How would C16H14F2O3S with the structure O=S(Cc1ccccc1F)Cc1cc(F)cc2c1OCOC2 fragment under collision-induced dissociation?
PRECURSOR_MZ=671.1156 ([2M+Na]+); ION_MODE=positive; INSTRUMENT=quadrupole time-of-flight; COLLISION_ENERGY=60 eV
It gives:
strong (>30%): 180.0026
medium (5-30%): 207.9944 317.0414 [C15H12F2NaO2S+]
weak (<5%): 160.0281
CCS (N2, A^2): 236.1
